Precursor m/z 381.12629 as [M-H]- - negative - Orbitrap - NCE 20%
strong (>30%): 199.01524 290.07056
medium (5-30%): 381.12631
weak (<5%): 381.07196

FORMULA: C24H18N2O3
FRAGMENTS: 290.07056 C17H10N2O3-, 199.01524 C10H3N2O3-
SMILES: N#Cc1c[nH]c2cc(OCc3ccccc3)c(OCc3ccccc3)cc2c1=O
